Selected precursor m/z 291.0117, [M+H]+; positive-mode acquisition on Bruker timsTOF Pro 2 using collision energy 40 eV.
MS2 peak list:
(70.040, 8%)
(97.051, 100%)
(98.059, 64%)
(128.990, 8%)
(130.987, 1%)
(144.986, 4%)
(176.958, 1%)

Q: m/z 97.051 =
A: C3H5N4+
Q: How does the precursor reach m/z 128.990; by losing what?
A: C3H6N4O2S
Q: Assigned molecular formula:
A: C9H8ClFN4O2S
Q: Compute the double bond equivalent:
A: 7
Q: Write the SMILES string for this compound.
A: Cn1ncnc1NS(=O)(=O)c1ccc(F)cc1Cl
Q: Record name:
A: 2-chloro-4-fluoro-N-(1-methyl-1H-1,2,4-triazol-5-yl)benzene-1-sulfonamide
